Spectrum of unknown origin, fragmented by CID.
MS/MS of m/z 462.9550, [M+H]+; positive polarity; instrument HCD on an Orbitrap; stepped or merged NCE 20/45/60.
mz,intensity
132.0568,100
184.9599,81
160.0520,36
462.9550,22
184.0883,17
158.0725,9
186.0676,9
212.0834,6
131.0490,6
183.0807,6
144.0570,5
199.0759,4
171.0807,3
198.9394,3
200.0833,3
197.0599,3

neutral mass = 461.9466
precursor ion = C20H17Br2O3+
fragments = 186.0676 C12H10O2+, 184.0883 C13H12O+, 160.0520 C10H8O2+, 158.0725 C11H10O+, 132.0568 C9H8O+
formula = C20H16Br2O3
rdbe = 12
groups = ketone, phenol, benzene ring, aryl bromide
smiles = O=C1C(=Cc2ccc(O)c(Br)c2)CCCC1=Cc1ccc(O)c(Br)c1
name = Histone Acetyltransferase Inhibitor II
